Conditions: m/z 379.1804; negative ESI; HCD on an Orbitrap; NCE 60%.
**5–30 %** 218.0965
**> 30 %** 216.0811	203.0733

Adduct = [M-H]-
Candidate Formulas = C19H34Cl2O3 (-2.2 ppm), C18H25F5N2O (-2.7 ppm), C26H24N2O (-3.1 ppm); 29 CHNOPSFCl formulas within 5 ppm
Formula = C26H24N2O
Smiles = CCC(NC(=O)c1c(C)c(-c2ccccc2)nc2ccccc12)c1ccccc1
